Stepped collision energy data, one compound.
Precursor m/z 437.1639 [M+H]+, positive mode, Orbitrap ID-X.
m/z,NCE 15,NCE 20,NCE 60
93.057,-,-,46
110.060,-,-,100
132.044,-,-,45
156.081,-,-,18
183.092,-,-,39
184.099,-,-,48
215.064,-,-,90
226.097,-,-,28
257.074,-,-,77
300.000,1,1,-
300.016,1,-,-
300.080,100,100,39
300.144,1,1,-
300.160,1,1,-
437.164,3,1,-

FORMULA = C23H24N4O3S
SMILES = c1(SCC(=O)NCc2ccccc2OC)nc(=O)n(Cc2ccccn2)c2c1CCC2
